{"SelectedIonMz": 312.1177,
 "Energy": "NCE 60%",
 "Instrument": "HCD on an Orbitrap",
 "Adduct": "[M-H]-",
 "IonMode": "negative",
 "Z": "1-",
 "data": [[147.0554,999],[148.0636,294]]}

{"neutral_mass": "313.1249", "formula": "C17H19N3OS", "fragments": "148.0636 C8H8N2O-", "smiles": "COc1ccc(C(C)=NNC(=S)Nc2cccc(C)c2)cc1"}
